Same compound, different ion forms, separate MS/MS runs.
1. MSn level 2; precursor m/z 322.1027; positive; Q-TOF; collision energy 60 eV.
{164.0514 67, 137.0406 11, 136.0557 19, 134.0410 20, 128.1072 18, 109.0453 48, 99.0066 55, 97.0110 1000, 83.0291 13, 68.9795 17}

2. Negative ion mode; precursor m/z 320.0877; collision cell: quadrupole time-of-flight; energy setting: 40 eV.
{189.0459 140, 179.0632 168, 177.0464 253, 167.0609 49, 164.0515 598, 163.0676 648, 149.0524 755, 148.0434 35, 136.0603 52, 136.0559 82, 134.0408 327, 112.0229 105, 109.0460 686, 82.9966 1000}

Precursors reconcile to 321.0954 from 322.1027 as [M+H]+; 321.0950 from 320.0877 as [M-H]-.
1. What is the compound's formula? C15H16FN3O2S
2. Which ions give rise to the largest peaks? from the [M+H]+ precursor, 164.0514 C9H7FNO+, 109.0453 C7H6F+, 97.0110 C5H5S+
3. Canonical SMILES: Cc1c(F)cc(C(N)=O)cc1NCC(=O)NCc1cccs1
